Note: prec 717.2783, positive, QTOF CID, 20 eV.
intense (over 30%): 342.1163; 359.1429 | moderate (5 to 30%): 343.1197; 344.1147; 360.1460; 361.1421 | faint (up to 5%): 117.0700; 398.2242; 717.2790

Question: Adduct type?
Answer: [2M+H]+
Question: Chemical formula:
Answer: C19H22N2O3S
Question: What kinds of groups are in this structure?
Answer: amide, sulfone, primary amine, benzene ring
Question: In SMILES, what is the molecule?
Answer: Cc1ccc2c(c1)CC(C(=O)NCc1ccc(C(C)N)cc1)S2(=O)=O
